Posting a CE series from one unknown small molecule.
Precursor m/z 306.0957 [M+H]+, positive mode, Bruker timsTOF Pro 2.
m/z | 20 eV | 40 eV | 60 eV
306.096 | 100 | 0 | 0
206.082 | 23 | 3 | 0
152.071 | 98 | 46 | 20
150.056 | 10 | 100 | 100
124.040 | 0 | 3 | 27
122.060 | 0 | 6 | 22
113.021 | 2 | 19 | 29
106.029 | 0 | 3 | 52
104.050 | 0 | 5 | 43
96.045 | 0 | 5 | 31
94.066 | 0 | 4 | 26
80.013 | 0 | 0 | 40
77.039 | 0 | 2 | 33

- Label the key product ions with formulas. 124.040 C6H6NO2+; 122.060 C7H8NO+; 113.021 C3H4F3O+; 106.029 C6H4NO+; 104.050 C7H6N+; 96.045 C5H6NO+; 94.066 C6H8N+; 80.013 C4H2NO+
- What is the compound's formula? C13H14F3NO4
- 2D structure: O=C(CCOCC(F)(F)F)Nc1ccc2c(c1)OCCO2
